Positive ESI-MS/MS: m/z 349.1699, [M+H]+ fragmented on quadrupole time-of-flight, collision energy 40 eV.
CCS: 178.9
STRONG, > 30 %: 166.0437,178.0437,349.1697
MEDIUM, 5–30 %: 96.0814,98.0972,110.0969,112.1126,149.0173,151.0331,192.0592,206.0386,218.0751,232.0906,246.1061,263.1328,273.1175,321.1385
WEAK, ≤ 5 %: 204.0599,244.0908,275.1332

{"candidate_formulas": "C12H27F2N2O5P (+0.2 ppm), C17H24N4O2S (+1.8 ppm), C11H27Cl2FN6O (+5.4 ppm); 58 CHNOPSFCl formulas within 10 ppm", "formula": "C17H24N4O2S", "fragments": "263.1328 C13H19N4S+, 246.1061 C13H16N3S+, 232.0906 C12H14N3S+, 178.0437 C8H8N3S+, 166.0437 C7H8N3S+, 151.0331 C7H7N2S+, 110.0969 C7H12N+, 98.0972 C6H12N+", "smiles": "CCOCC(=O)N1CCC(C)(CNc2ncnc3scc(C)c23)C1"}
